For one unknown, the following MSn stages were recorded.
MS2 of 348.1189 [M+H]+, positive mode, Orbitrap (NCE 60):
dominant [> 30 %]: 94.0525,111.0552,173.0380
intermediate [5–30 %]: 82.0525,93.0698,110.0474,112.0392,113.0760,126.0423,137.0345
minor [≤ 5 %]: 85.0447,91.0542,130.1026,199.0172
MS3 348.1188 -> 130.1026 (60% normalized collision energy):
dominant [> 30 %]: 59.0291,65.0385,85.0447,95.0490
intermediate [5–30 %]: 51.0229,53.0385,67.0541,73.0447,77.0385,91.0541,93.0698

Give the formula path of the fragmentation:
C14H20F2N3O3S+ -(C7H7FN2O3S)-> C7H13FN+
Formula: C14H19F2N3O3S
Smiles: CS(=O)(=O)c1ccnc(NC(=O)NCCC2CCC(F)(F)C2)c1
